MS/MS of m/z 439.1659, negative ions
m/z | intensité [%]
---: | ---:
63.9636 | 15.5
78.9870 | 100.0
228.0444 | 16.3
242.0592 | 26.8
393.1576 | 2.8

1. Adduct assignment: [M+HCOO]-
2. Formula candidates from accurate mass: C18H26N4O4S (+0.6 ppm), C26H22N2O2 (-1.1 ppm), C11H26N10O2S2 (-1.2 ppm), C13H27ClN8O2S (+2.7 ppm); 110 CHNOPSFCl formulas within 10 ppm
3. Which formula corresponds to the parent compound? C18H26N4O4S
4. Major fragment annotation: 242.0592 C9H12N3O3S-; 228.0444 C8H10N3O3S-; 78.9870 CH3O2S-
5. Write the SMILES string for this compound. S(C)(=O)(=O)N1CCc2c(ncn(CC(=O)NCCC3=CCCCC3)c2=O)C1
6. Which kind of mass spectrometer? Bruker timsTOF Pro 2
7. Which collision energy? 40 eV
8. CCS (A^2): 198.3
